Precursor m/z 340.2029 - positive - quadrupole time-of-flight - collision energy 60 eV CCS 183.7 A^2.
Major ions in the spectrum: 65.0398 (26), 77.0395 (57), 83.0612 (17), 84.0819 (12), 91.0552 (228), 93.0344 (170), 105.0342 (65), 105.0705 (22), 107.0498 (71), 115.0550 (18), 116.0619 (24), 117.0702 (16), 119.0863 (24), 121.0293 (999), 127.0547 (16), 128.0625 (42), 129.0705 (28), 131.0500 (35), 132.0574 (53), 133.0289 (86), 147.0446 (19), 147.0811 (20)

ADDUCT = [M+H]+
NEUTRAL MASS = 339.1947
FRAGMENTS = 133.0289 C8H5O2+; 132.0574 C7H6N3+; 121.0293 C7H5O2+; 107.0498 C7H7O+; 105.0342 C7H5O+; 93.0344 C6H5O+; 91.0552 C7H7+; 77.0395 C6H5+
DIAGNOSTIC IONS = 105.0342 = benzoyl; 77.0395 = phenyl
FORMULA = C20H25N3O2
SMILES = c1cnc(C)n1C1CCCN(C(=O)c2ccccc2OCC2CC2)C1
